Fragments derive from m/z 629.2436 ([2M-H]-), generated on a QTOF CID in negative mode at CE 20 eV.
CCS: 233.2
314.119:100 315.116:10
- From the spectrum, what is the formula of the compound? C13H21N3O4S
